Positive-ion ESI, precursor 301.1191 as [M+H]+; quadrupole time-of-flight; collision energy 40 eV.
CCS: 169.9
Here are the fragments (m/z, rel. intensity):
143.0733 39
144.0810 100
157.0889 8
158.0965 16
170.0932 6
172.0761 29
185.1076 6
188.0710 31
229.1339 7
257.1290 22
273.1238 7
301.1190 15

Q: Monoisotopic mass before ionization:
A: 300.1110
Q: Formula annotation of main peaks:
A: 257.1290 C15H17N2O2+; 229.1339 C14H17N2O+; 172.0761 C11H10NO+; 144.0810 C10H10N+; 143.0733 C10H9N+
Q: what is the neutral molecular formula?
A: C16H16N2O4
Q: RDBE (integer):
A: 10
Q: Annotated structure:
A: c1ccc2c(C(=O)N3CCOCC3C(=O)O)cc(C)nc2c1
